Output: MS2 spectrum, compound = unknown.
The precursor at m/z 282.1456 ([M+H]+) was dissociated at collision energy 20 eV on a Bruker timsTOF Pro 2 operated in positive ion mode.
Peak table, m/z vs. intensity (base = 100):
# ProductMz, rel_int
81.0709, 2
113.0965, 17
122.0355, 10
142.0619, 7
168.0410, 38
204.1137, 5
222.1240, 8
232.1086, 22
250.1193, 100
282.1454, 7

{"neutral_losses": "CH4O (methanol) to 250.1193, C2H4O2 (acetic acid) to 222.1240", "formula": "C13H19N3O4", "smiles": "COC1(C(=O)Nc2ccn(CC(=O)O)n2)CCCCC1"}
